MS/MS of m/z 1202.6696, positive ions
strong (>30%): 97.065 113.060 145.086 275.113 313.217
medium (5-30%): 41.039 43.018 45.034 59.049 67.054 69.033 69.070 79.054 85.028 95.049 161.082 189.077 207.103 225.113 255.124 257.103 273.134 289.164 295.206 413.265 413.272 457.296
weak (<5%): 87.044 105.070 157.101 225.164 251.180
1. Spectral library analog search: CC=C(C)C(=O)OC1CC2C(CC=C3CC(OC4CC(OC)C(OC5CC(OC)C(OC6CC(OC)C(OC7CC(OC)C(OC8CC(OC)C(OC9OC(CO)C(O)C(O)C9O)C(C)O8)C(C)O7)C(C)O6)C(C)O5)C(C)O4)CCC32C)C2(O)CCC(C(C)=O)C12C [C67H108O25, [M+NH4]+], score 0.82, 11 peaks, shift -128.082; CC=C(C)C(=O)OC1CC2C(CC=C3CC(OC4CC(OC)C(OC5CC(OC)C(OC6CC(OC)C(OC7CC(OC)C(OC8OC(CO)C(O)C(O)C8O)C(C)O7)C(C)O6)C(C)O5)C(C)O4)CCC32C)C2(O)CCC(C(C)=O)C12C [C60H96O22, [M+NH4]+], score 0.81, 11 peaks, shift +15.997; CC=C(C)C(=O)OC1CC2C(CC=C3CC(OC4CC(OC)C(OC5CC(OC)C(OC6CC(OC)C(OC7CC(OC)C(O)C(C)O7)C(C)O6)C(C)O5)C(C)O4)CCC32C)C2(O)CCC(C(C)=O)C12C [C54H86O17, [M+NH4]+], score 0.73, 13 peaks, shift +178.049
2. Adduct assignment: [M+NH4]+
3. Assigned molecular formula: C60H96O23
4. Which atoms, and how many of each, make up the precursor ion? C60H100NO23+
5. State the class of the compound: Steroids and steroid derivatives / Steroidal glycosides
6. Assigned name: Hoodigoside G
7. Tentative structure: CC=C(C)C(=O)OC1CC2C(CC=C3CC(OC4CC(OC)C(OC5CC(OC)C(OC6OC(C)C(OC7CC(OC)C(OC8OC(CO)C(O)C(O)C8O)C(C)O7)C(OC)C6O)C(C)O5)C(C)O4)CCC32C)C2(O)CCC(C(C)=O)C12C
8. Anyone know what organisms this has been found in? Hoodia gordonii
9. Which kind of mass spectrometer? Orbitrap ID-X, MSn scans merged into one pseudo-MS2
10. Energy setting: stepped or merged NCE 15/20/40/60
